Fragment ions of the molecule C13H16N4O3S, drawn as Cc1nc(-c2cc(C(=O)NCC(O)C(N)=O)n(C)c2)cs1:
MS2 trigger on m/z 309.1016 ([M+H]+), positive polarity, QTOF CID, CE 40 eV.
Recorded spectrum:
- m/z: 205.0442; Int: 100 = C10H9N2OS+
- m/z: 190.0203; Int: 10 = C9H6N2OS+
- m/z: 179.0647; Int: 33 = C9H11N2S+
- m/z: 178.0466; Int: 4
- m/z: 177.0490; Int: 25 = C9H9N2S+
- m/z: 164.0403; Int: 2 = C8H8N2S+
- m/z: 164.0172; Int: 4
- m/z: 162.0253; Int: 4 = C8H6N2S+
- m/z: 138.0380; Int: 12
- m/z: 136.0223; Int: 30
- m/z: 109.0111; Int: 3
- m/z: 94.0656; Int: 5
